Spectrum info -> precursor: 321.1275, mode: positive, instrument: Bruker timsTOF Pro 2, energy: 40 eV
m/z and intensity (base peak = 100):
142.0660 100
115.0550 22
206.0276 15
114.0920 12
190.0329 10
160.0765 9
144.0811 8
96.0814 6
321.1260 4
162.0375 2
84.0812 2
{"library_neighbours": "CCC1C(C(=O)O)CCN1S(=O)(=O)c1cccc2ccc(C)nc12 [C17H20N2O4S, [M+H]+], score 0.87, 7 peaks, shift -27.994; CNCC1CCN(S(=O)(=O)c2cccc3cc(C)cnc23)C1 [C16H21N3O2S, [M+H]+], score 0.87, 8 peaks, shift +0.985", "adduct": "[M+H]+", "candidate_formulas": "C16H20N2O3S (+2.4 ppm), C12H24F3O2PS (+4.8 ppm), C9H14F6N6 (+5.7 ppm), C18H21ClO3 (+7.2 ppm); 56 CHNOPSFCl formulas within 10 ppm", "formula": "C16H20N2O3S", "fragments": "206.0276 C10H8NO2S+; 142.0660 C10H8N+; 114.0920 C6H12NO+", "groups": "alcohol, sulfonamide, benzene ring, pyridine, pyrrolidine", "smiles": "Cc1cnc2c(S(=O)(=O)N3CC(C)C(CO)C3)cccc2c1"}
